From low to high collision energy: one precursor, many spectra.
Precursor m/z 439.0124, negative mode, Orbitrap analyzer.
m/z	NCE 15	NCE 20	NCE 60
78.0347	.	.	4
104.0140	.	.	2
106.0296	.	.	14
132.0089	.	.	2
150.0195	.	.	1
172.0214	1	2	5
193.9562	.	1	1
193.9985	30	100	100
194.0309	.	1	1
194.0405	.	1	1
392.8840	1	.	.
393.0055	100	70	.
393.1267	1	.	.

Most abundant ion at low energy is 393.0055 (C15H7ClF5N2O3-); at high energy it is 193.9985 (C7H4ClF3N-).
{"adduct": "[M+HCOO]-", "fragments": "393.0055 C15H7ClF5N2O3-; 193.9985 C7H4ClF3N-; 106.0296 C6H4NO-", "formula": "C15H8ClF5N2O3", "smiles": "O=C(Nc1ccc2c(c1)OC(F)(F)O2)Nc1ccc(Cl)c(C(F)(F)F)c1"}
